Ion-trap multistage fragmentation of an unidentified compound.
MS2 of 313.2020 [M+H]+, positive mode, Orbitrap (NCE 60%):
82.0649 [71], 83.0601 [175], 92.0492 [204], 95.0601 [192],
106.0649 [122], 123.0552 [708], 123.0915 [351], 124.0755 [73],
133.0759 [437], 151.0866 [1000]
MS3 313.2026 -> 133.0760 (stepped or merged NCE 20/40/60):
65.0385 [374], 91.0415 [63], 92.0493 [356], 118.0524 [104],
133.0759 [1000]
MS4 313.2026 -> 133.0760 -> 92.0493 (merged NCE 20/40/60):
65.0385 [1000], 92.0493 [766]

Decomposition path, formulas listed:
C18H25N4O+ -(C10H16N2O)-> C8H9N2+ -(C2H3N)-> C6H6N+
{"formula": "C18H24N4O", "smiles": "CC(C)c1nn(C)cc1C(=O)N1CC(N)C(c2ccccc2)C1"}
